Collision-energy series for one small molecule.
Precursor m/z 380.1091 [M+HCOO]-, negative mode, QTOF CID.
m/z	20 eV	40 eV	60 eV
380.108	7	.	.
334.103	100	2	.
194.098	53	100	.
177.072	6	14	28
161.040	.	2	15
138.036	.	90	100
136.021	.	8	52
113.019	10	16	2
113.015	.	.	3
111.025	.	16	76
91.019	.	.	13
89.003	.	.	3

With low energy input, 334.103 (C16H17FN3O2S-) is the prominent product ion; with high energy input, 138.036 (C7H5FNO-) is.
1. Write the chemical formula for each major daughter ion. 334.103 C16H17FN3O2S-; 194.098 C11H13FNO-; 177.072 C11H10FO-; 138.036 C7H5FNO-; 136.021 C7H3FNO-; 111.025 C6H4FO-; 91.019 C6H3O-
2. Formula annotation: C16H18FN3O2S
3. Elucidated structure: CC1(C)CC(NC(=O)NCc2cscn2)c2ccc(F)cc2O1
